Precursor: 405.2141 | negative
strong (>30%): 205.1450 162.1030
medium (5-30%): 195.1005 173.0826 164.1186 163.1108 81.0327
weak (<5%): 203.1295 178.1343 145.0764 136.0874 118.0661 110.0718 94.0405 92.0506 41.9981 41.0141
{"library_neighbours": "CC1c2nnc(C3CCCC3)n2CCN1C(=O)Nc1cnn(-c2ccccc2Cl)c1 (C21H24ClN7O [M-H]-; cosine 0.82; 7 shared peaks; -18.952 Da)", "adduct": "[M-H]-", "formula": "C21H26N8O", "smiles": "CC1c2nnc(C3CCCC3)n2CCN1C(=O)Nc1ccn(Cc2ccncc2)n1", "instrument": "Orbitrap ID-X", "collision_energy": "60% (normalized)"}
